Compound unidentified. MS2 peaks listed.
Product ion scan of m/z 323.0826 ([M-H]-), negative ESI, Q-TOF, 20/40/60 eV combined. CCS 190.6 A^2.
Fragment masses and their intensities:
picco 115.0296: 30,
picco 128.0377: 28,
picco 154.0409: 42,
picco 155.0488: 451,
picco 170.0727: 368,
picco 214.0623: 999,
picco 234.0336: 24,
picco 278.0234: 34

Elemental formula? C13H16N4O4S
Deduced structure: CN(C)S(=O)(=O)Nc1ccc(-c2nn(C)cc2C(=O)O)cc1
